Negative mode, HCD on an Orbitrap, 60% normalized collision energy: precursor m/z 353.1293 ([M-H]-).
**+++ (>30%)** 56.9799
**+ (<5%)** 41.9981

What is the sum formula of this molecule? C15H22N4O4S
Can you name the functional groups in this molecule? carboxylic acid; amide; urea; piperidine; thiazole
Q: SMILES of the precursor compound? CC(NC(=O)C1CCN(C(=O)N(C)C)CC1)c1ncc(C(=O)O)s1
